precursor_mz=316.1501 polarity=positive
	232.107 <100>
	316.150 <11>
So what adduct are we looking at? [M+H]+
Empirical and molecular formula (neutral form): C12H16F3N7
Moieties: tertiary amine, piperidine, imidazole, trifluoromethyl
Which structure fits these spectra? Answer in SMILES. Cn1nnnc1CN1CCCC(c2ncc(C(F)(F)F)[nH]2)C1
Which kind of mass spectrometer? Bruker timsTOF Pro 2
Which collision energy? 20 eV
CCS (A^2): 166.3
